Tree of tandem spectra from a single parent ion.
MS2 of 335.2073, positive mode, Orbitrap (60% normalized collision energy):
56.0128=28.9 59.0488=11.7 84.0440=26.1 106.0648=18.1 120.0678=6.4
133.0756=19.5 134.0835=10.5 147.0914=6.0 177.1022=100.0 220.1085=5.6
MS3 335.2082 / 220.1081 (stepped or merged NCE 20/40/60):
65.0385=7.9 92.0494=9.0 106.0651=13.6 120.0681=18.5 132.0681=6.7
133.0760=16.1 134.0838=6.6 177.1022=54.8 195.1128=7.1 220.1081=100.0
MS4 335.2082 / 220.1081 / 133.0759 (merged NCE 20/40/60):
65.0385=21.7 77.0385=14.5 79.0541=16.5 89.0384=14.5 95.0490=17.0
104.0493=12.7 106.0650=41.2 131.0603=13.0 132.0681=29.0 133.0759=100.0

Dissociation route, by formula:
C17H27N4O3+, minus C6H13NO gives C11H14N3O2+, minus C3H5NO2 gives C8H9N2+
{"adduct": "[M+H]+", "formula": "C17H26N4O3", "smiles": "CC1CN(C(=O)NCc2cccc(N3CCOCC3)n2)C(C)CO1"}
